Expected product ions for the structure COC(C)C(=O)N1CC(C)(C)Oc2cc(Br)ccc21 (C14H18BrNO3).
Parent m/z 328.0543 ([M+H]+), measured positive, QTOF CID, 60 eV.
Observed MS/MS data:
{"peaks": [[91.055, 97], [118.066, 118], [119.051, 75], [120.045, 70], [130.066, 154], [131.073, 88], [133.053, 177], [134.061, 63], [146.061, 596], [148.076, 190], [159.069, 276], [160.076, 169], [172.076, 99], [173.085, 80], [174.092, 679], [176.071, 999], [188.108, 175], [197.956, 59], [202.087, 220], [216.102, 64]]}
